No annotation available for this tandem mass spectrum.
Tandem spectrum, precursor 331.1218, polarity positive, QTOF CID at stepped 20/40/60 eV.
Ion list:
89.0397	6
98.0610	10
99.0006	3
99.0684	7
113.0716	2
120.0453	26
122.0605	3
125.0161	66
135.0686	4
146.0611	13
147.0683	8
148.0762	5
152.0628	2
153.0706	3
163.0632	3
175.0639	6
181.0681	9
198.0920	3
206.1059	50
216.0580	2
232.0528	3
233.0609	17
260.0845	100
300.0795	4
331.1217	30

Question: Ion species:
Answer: [M+H]+
Question: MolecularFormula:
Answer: C18H19ClN2O2
Question: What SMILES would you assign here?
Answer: N1(C)CCC(Nc2ccccc2OCc2cccc(Cl)c2)C1=O
